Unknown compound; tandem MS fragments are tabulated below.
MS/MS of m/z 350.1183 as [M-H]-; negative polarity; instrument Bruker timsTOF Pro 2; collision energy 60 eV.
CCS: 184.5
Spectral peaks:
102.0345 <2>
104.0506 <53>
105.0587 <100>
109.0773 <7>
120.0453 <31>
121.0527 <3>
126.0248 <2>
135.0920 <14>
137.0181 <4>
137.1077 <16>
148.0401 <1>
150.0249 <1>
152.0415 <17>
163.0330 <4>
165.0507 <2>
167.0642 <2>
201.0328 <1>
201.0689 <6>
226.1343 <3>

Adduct [M-H]- -> M = 350.1183 + 1.0073 = 351.1256 Da
Of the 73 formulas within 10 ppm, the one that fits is C16H21N3O4S (+0.9 ppm, RDBE 8).
Key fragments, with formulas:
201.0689 C8H13N2O2S-, loss of C8H7NO2
137.1077 C8H13N2-, loss of C8H7NO4S
137.0181 C6H5N2S-, loss of C10H15NO4
135.0920 C8H11N2-, loss of C8H9NO4S
120.0453 C7H6NO-, loss of C9H14N2O3S
109.0773 C6H9N2-, loss of C10H11NO4S
105.0587 C7H7N-, loss of C9H13N2O4S
104.0506 C7H6N-, loss of C9H14N2O4S
Here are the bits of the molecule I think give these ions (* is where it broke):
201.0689 *S(=O)(=O)c1c(CC)nn(C)c1CC
137.1077 *c1c(CC)nn(C)c1CC
135.0920 *c1c(CC)nn(C)c1CC
105.0587 *c1ccc(N(*)C)cc1
Final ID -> CCc1nn(C)c(CC)c1S(=O)(=O)N(C)c1ccc(C(=O)O)cc1 | C16H21N3O4S
